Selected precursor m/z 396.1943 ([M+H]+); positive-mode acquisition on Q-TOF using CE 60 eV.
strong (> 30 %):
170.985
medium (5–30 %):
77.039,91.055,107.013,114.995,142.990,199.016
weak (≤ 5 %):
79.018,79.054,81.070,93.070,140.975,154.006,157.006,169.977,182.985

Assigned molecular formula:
C21H30ClNO4
Annotation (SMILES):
c1(C(=O)N2CCC3(CC(OCC)C3)C2)cc(Cl)c(OCCC)c(OCC)c1
Identify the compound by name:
6-(3-chloro-5-ethoxy-4-propoxybenzoyl)-2-ethoxy-6-azaspiro[3.4]octane
